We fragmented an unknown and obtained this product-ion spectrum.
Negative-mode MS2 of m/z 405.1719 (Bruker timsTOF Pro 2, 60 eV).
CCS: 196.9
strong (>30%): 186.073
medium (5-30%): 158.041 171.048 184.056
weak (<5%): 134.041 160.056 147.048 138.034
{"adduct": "[M-H]-", "neutral_mass": "406.1805", "precursor_ion": "C23H22FN4O2-", "fragments": "186.073 C12H9FN-, 171.048 C11H6FN-, 158.041 C10H5FN-", "formula": "C23H23FN4O2", "rdbe": "14", "groups": "amide, urea, benzene ring, indole, aryl fluoride", "smiles": "NC(=O)NC(CC(=O)N1CC=C(c2c[nH]c3cc(F)ccc23)CC1)c1ccccc1"}
